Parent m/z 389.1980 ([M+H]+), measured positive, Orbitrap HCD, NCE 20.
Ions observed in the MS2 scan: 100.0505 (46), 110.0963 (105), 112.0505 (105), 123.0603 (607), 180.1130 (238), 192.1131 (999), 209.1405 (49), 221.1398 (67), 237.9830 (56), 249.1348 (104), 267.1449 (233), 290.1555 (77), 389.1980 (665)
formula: C20H25FN4O3
smiles: Cn1c(C2C(C3CC3)CCN2C(=O)COCCc2cccc(F)c2)n[nH]c1=O
